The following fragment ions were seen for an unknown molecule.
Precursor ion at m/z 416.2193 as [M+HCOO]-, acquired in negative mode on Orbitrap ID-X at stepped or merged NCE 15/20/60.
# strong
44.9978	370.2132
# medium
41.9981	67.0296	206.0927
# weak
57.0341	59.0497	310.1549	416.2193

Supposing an [M+HCOO]- ion, M works out to 416.2193 - 44.9982 = 371.2211 Da.
Considering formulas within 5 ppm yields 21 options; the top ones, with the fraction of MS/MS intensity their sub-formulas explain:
C21H29N3O3 +0.6 ppm, 100%
C19H31F2N3S +1.1 ppm, 100%
C14H29N9OS -1.3 ppm, 100%
C11H27F2N9O3 +1.6 ppm, 100%
Equal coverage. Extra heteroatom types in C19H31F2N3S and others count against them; C21H29N3O3 stands (+0.6 ppm, RDBE 9).
Annotated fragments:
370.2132 C21H28N3O3-, loss of formic acid from the adduct (CH2O2)
206.0927 C10H12N3O2-, loss of C12H18O3
67.0296 C3H3N2-, loss of C19H27NO5
59.0497 C3H7O-, loss of C19H23N3O4
57.0341 C3H5O-, loss of C19H25N3O4
41.9981 CNO-, loss of C21H30N2O4; cyanate
Fragment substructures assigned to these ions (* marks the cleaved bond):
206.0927 *C(=O)NC1CC(Cn2cccn2)CC1O
67.0296 *n1cccn1
59.0497 *OC(C)C
57.0341 *OC(C)C
The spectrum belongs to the C21H29N3O3 compound CC(C)OCc1ccccc1CC(=O)NC1CC(Cn2cccn2)CC1O.
